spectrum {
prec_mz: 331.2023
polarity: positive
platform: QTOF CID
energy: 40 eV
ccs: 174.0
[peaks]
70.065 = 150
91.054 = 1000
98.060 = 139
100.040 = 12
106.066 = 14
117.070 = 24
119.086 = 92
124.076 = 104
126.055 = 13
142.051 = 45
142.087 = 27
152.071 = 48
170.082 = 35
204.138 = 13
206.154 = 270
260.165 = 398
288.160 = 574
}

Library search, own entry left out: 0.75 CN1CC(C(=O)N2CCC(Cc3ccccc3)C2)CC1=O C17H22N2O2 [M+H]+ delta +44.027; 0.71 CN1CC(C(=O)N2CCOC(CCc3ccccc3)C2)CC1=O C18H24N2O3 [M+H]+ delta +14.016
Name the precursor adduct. [M+H]+
Neutral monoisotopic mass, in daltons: 330.1943
Possible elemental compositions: C19H26N2O3 (+2.1 ppm), C17H31O4P (-2.9 ppm), C19H26F4 (-6.2 ppm); 25 CHNOPSFCl formulas within 10 ppm
Deduce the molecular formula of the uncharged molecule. C19H26N2O3
Major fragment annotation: 288.160 C17H22NO3+, 260.165 C16H22NO2+, 206.154 C13H20NO+, 91.054 C7H7+, 70.065 C4H8N+
Do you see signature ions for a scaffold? 91.054 = benzyl/tropylium; 70.065 = pyrrolinium (proline/pyrrolidine immonium)
Suggested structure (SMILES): O(CCCc1ccccc1)C1CCN(C(=O)C2CC(=O)N(C)C2)C1
